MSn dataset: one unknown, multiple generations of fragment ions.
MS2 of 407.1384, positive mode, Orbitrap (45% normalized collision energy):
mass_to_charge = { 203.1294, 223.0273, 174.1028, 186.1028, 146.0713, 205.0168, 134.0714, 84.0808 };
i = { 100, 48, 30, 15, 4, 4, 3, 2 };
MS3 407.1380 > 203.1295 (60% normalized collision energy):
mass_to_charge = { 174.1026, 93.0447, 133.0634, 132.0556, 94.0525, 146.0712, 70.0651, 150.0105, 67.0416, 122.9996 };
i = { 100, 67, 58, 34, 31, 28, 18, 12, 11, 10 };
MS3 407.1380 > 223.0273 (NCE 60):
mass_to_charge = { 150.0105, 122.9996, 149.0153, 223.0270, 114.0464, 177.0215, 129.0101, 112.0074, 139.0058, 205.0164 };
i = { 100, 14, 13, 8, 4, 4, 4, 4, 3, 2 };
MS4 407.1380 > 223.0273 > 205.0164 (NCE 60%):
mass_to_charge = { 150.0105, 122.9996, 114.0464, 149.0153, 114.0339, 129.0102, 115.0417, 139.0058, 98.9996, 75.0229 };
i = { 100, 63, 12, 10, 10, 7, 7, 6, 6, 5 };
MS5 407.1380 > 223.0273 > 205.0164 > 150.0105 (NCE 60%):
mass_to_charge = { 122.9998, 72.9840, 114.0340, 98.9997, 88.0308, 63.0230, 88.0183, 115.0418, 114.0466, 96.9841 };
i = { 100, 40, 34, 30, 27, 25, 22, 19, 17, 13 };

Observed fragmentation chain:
C21H20ClN6O+ -(C10H5ClN2O)-> C11H15N4+
Adduct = [M+H]+
Formula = C21H19ClN6O
Smiles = n12ccccc1nnc2C1CCCN(C(=O)c2cc(-c3ccc(Cl)cc3)n[nH]2)C1
